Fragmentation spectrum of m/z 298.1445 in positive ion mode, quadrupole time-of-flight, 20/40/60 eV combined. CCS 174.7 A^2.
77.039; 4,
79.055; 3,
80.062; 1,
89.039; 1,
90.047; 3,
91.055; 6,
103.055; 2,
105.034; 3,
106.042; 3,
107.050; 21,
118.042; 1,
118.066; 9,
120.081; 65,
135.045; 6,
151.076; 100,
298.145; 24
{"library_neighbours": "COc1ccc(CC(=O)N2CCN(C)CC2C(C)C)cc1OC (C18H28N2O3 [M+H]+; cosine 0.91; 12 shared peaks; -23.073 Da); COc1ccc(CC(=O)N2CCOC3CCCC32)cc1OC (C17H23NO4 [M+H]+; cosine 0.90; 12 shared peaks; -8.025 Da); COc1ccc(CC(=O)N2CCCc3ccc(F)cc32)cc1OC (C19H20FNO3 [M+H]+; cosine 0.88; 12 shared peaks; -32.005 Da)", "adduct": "[M+H]+", "neutral_mass": "297.1365", "formula": "C18H19NO3", "diagnostic_ions": "107.050 = hydroxybenzyl; 91.055 = benzyl/tropylium; 77.039 = phenyl", "groups": "amide; methoxy; benzene ring", "smiles": "COc1ccc(CC(=O)N2CCc3ccccc32)cc1OC"}
